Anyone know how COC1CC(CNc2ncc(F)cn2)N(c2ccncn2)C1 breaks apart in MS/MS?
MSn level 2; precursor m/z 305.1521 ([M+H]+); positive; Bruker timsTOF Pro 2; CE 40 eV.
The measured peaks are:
++ (5-30%): 82.065,97.065,108.056,126.047,132.057,133.076,134.072,137.058,151.075,152.063,152.082,261.115. +++ (30-100%): 120.056,160.088,178.078,192.113.
CCS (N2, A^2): 169.1
